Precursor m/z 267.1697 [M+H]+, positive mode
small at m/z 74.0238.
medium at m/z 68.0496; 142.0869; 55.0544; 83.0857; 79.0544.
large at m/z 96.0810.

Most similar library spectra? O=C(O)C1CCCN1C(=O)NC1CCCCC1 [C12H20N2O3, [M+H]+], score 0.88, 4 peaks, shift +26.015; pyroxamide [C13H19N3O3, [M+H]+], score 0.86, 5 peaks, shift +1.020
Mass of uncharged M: 266.1630
What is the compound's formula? C14H22N2O3
Write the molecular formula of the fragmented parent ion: C14H23N2O3+
Formula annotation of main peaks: 142.0869 C7H12NO2+; 96.0810 C6H10N+; 68.0496 C4H6N+
Report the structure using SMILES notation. O=C(O)C1C2CCC(C2)N1C(=O)NC1CCCCC1
Instrument: Orbitrap ID-X
CE: 60% (normalized)
